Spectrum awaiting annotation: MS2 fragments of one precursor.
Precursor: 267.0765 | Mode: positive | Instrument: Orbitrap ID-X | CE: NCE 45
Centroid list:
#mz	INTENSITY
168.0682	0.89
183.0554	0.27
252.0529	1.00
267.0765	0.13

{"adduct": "[M+H]+", "neutral_mass": "266.0691", "precursor_ion": "C15H11N2O3+", "neutral_losses": "CH3 (a methyl radical) to 252.0529", "formula": "C15H10N2O3", "class": "Alkaloids and derivatives / Indolonaphthyridine alkaloids", "np_class": "Alkaloids > Tryptophan alkaloids > Carboline alkaloids", "name": "Nigakinone", "smiles": "COc1c(O)c(=O)n2c3ccccc3c3ccnc1c32", "reported_from": "Picrasma quassioides, Quassia amara, Picrasma excelsa"}
